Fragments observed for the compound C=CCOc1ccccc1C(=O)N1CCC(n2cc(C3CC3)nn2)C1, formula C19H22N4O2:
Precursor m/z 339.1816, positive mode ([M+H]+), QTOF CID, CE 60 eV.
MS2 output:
Mz 77.040 Int 85 C6H5+
Mz 79.055 Int 40 C6H7+
Mz 103.055 Int 44 C8H7+
Mz 105.034 Int 30 C7H5O+
Mz 105.071 Int 100 C8H9+
Mz 115.055 Int 62 C9H7+
Mz 121.029 Int 48 C7H5O2+
Mz 133.029 Int 44 C8H5O2+
Collision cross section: 176.8
